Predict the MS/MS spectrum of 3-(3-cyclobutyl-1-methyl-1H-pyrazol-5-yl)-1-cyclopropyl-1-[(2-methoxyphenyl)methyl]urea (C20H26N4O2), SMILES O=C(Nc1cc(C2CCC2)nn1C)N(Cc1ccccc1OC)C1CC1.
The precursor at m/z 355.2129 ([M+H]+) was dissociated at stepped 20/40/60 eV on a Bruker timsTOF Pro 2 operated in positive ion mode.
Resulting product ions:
x: 91.055 I: 14.1
x: 121.066 I: 25.4
x: 150.068 I: 74.9
x: 178.102 I: 100.0
x: 355.214 I: 28.6
CCS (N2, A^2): 192.4
